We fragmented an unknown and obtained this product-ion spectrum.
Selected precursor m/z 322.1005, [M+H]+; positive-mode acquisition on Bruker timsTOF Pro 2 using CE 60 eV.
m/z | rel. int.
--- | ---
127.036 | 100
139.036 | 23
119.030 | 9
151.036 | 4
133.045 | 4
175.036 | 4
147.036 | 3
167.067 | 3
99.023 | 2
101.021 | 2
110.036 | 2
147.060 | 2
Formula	C15H13F2N3O3
Smiles	c1(C(=O)O)cc(NC(=O)C2(c3c(F)cccc3F)CCC2)n[nH]1
Name	3-[1-(2,6-difluorophenyl)cyclobutaneamido]-1H-pyrazole-5-carboxylic acid
